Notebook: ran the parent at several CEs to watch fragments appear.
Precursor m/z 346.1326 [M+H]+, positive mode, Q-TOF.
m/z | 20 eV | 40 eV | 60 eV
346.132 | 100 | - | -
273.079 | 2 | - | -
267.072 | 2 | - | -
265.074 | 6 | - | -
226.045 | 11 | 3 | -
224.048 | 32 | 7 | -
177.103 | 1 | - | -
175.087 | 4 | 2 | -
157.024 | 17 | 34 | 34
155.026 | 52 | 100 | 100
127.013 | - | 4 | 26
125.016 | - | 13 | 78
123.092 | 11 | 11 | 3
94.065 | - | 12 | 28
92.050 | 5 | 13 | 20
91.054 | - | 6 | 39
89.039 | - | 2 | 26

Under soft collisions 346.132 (C18H21ClN3O2+) leads; under hard collisions 155.026 (C8H8ClO+) leads.
FRAGMENTS: 224.048 C11H11ClNO2+, 155.026 C8H8ClO+, 125.016 C7H6Cl+, 123.092 C7H11N2+, 94.065 C6H8N+, 92.050 C6H6N+, 91.054 C7H7+, 89.039 C7H5+
FORMULA: C18H20ClN3O2
SMILES: c1c(OC)ccc(Cl)c1CNC1CC(=O)N(C)C1c1cccnc1
